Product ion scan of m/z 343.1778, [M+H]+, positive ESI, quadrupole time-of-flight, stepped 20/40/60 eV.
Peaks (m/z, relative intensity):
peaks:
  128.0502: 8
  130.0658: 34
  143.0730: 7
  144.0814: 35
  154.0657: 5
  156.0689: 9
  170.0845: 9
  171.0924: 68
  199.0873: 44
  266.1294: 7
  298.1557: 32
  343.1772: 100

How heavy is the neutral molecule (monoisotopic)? 342.1692. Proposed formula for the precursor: C18H23N4O3+. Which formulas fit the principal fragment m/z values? 199.0873 C12H11N2O+, 171.0924 C11H11N2+, 130.0658 C9H8N+. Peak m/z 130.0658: C9H8N+. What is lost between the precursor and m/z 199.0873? C6H12N2O2. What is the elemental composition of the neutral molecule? C18H22N4O3. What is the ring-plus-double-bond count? 10. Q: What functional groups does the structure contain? amide; methoxy; aniline nitrogen; benzene ring; pyridine; pyrrolidine. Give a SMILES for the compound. COC1CC(C(N)=O)N(C(=O)c2cc(N(C)C)nc3ccccc23)C1.
